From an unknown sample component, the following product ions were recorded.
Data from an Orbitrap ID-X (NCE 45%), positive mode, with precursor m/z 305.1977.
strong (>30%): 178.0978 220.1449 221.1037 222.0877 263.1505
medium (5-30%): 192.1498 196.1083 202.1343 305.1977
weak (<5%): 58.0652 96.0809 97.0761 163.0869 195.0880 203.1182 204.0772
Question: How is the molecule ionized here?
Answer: [M+H]+
Question: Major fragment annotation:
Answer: 263.1505 C13H19N4O2+; 221.1037 C10H13N4O2+; 204.0772 C10H10N3O2+
Question: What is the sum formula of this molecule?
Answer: C16H24N4O2
Question: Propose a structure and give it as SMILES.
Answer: CCCn1c(=O)c2[nH]c(C3CCCC3)nc2n(CCC)c1=O
